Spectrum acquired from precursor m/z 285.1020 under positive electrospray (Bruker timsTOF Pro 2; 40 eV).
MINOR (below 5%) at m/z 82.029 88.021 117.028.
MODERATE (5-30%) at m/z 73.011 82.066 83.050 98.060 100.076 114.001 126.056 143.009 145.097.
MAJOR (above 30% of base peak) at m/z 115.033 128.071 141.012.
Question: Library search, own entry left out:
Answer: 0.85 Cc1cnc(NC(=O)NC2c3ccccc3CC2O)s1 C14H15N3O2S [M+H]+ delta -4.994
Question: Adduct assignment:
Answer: [M+H]+
Question: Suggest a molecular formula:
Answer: C11H16N4O3S
Question: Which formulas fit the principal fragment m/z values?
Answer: 141.012 C5H5N2OS+; 128.071 C6H10NO2+; 115.033 C4H7N2S+
Question: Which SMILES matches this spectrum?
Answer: NC(=O)C1CCC(CNC(=O)Nc2nc(C)cs2)O1
Question: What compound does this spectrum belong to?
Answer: 5-({[(4-methyl-1,3-thiazol-2-yl)carbamoyl]amino}methyl)oxolane-2-carboxamide
